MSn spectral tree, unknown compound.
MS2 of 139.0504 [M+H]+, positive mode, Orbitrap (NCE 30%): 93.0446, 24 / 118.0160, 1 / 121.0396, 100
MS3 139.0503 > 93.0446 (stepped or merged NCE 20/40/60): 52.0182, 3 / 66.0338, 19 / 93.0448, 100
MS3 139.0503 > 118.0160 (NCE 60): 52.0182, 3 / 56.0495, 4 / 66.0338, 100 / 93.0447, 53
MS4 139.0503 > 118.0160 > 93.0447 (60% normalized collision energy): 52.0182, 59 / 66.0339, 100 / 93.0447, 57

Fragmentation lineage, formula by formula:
C6H7N2O2+ -(CH2O2)-> C5H5N2+
C6H7N2O2+ -(H5O)-> C6H2N2O+
Best-fit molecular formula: C6H6N2O2. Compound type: Azoles / Imidazoles. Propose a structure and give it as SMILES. O=C(O)C=Cc1cnc[nH]1. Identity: urocanic acid.
